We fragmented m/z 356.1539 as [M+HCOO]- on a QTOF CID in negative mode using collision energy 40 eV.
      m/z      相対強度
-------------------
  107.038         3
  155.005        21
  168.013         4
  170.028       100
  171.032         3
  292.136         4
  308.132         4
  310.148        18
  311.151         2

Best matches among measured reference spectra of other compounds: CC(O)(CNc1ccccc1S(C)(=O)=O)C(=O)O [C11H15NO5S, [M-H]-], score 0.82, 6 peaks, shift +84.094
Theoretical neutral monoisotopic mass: 311.1555
Which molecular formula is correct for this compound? C16H25NO3S
Q: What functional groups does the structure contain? sulfone; alcohol; aniline nitrogen; benzene ring
Report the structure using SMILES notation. C1CCC(CCCNc2ccc(S(C)(=O)=O)cc2)C(O)C1
Best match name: 2-{3-[(4-methanesulfonylphenyl)amino]propyl}cyclohexan-1-ol
